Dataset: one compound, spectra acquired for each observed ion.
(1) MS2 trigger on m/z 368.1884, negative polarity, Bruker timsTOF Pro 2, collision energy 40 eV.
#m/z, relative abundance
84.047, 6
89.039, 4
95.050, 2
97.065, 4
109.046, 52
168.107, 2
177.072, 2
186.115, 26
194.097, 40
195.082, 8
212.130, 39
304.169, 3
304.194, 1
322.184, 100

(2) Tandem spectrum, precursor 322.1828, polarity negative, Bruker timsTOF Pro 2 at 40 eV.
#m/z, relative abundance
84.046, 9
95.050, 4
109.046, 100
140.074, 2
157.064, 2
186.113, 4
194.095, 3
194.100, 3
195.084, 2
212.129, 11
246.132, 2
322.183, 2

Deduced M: 323.1902 from 368.1884 as [M+HCOO]-, 323.1901 from 322.1828 as [M-H]-.
- Provide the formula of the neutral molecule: C18H26FNO3
- Assign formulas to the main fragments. from the [M-H]- precursor, 212.129 C11H18NO3-, 186.113 C9H16NO3-, 109.046 C7H6F-, 95.050 C6H7O-, 84.046 C4H6NO-
- Report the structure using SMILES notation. CC(CC(=O)NC1(CCO)CCOCC1)Cc1cccc(F)c1
